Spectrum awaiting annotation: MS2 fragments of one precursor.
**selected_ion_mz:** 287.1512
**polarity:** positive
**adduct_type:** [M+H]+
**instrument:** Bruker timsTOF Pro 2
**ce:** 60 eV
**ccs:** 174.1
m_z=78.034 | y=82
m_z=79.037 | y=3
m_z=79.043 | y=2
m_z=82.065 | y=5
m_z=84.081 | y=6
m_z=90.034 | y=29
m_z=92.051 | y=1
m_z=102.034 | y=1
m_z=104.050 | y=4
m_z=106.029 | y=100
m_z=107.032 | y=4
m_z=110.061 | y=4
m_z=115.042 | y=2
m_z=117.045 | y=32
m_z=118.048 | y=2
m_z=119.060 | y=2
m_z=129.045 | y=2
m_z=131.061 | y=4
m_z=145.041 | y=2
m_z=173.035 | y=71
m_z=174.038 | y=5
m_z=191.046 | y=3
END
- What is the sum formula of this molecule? C15H18N4O2
- Annotation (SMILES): CNCC1CCCN1C(=O)c1cc(-c2ccncc2)on1
